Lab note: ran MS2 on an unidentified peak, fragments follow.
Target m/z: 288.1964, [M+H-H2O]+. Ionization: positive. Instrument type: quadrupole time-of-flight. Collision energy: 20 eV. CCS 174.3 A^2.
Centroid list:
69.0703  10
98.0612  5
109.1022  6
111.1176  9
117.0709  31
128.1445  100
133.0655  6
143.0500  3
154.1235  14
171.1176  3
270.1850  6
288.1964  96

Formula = C18H27NO3
Smiles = CC(C)CCC(C)(O)CNC(=O)C1(O)Cc2ccccc2C1
Name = 2-hydroxy-N-(2-hydroxy-2,5-dimethylhexyl)-2,3-dihydro-1H-indene-2-carboxamide
